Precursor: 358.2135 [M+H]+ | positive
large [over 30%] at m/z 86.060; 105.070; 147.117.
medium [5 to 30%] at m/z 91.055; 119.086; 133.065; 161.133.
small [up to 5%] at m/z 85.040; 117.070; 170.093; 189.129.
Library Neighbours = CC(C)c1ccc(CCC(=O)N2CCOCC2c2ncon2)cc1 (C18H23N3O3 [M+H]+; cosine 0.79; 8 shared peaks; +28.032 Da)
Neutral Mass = 357.2052
Formula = C20H27N3O3
Diagnostic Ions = 91.055 = benzyl/tropylium
Groups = amide, benzene ring, morpholine
Smiles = C1CN(C(=O)CCc2ccc(CC(C)C)cc2)C(c2nc(C)no2)CO1
Instrument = Bruker timsTOF Pro 2
Collision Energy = 40 eV
Ccs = 186.2
